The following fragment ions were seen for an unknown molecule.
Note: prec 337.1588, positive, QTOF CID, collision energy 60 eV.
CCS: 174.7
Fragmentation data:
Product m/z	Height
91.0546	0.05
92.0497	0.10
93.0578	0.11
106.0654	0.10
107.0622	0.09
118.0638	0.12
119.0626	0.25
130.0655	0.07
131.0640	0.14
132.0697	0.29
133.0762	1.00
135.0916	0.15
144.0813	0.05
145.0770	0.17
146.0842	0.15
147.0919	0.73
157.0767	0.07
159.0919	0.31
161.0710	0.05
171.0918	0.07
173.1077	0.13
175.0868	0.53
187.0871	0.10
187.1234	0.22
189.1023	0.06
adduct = [M+H]+
neutral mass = 336.1508
formula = C17H24N2O3S
smiles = CCCS(=O)(=O)CC(=O)N1CCN(CC2CC2)c2ccccc21
